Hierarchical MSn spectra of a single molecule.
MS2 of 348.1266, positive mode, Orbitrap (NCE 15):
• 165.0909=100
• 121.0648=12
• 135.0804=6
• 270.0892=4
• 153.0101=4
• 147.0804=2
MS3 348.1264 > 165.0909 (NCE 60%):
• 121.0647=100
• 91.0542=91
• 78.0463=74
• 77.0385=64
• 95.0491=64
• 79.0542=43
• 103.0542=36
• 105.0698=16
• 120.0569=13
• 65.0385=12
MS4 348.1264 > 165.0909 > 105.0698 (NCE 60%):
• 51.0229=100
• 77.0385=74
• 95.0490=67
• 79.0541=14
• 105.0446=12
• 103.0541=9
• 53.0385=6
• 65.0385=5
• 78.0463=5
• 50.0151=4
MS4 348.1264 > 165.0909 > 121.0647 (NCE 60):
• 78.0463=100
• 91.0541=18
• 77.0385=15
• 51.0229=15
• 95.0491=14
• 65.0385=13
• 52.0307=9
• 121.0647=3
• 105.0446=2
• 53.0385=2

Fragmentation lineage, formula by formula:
C18H22NO4S+ -(C8H9NO2S)-> C10H13O2+ -(C2H4O2)-> C8H9+
C18H22NO4S+ -(C8H9NO2S)-> C10H13O2+ -(C2H4O)-> C8H9O+
{"adduct": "[M+H]+", "formula": "C18H21NO4S", "smiles": "COc1ccc(C(CCO)NC(=O)c2cc3c(s2)CCOC3)cc1"}
